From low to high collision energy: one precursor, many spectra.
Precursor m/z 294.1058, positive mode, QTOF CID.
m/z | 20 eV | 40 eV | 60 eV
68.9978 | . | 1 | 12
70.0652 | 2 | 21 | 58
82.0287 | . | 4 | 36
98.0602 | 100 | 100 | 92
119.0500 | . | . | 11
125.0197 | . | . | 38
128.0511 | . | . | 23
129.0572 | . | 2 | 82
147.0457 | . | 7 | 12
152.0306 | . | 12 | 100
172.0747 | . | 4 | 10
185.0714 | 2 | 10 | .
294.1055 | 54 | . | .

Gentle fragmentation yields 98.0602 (C5H8NO+) as the main ion, while stronger fragmentation makes 152.0306 (C8H4F2N+) the main ion.
ADDUCT: [M+H]+
FORMULA: C14H13F2N3O2
SMILES: N#Cc1c(F)cc(CNC(=O)C2CCCC(=O)N2)cc1F
